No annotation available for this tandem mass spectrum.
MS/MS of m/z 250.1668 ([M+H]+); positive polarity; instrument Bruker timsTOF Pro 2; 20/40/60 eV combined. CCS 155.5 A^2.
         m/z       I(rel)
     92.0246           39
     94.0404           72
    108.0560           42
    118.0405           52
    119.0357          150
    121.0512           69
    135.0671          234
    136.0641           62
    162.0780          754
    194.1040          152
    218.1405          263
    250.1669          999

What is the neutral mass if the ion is [M+H]+? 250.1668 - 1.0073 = 249.1595 Da.
Formula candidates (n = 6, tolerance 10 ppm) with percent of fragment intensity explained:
C12H19N5O +2.3 ppm, 100%
C9H20FN5O2 -2.3 ppm, 17%
C10H24N3O2P -4.4 ppm, 89%
C11H24ClN3O -5.1 ppm, 89%
C11H23NO5 +7.6 ppm, 86%
Top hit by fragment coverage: C12H19N5O [+2.3 ppm, RDBE 6]
Given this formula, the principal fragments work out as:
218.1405 C11H16N5+, loss of methanol (CH4O)
194.1040 C8H12N5O+, loss of butene (C4H8)
162.0780 C7H8N5+, loss of C5H12O
121.0512 C5H5N4+, loss of C7H15NO
119.0357 C5H3N4+, loss of C7H17NO
Explained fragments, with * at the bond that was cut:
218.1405 *CCN(CC(C)C)c1ncnc2nc[nH]c12
194.1040 *N(CCOC)c1ncnc2nc[nH]c12
121.0512 *c1ncnc2nc[nH]c12
119.0357 *c1ncnc2nc[nH]c12
Best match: COCCN(CC(C)C)c1ncnc2nc[nH]c12 [C12H19N5O]
